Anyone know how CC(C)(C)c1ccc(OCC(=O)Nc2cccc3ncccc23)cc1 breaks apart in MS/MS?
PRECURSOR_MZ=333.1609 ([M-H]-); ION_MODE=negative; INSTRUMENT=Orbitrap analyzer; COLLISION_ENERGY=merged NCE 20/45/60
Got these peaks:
133.0651, 4%
143.0606, 3%
144.0446, 12%
149.0962, 100%
275.1542, 16%
333.1605, 64%
